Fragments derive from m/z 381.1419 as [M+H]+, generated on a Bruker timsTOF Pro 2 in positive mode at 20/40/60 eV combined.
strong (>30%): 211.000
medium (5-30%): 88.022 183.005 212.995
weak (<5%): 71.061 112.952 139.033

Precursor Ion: C17H25N4O2S2+
Formula: C17H24N4O2S2
Rdbe: 8
Groups: amide, lactam, aniline nitrogen, thiophene, thiazole
Smiles: CN(C)c1nc2sc(C(=O)NC3CCC(=O)NC3C(C)(C)C)cc2s1
